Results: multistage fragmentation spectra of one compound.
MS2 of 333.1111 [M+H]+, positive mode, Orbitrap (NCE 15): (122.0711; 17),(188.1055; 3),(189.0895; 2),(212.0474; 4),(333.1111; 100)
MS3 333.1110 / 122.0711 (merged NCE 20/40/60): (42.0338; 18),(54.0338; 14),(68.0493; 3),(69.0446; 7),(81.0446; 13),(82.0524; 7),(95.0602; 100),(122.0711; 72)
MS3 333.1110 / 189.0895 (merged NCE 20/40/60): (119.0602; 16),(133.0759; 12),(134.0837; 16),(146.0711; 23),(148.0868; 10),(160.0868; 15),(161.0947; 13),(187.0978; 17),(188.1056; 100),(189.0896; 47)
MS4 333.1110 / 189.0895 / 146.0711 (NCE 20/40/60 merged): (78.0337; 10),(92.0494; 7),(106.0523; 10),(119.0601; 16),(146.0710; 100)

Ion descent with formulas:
C16H18ClN4O2+, minus C10H10ClNO2 gives C6H8N3+
formula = C16H17ClN4O2
smiles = Cc1cc2n(CCNC(=O)COc3ccc(Cl)cc3)ccn2n1
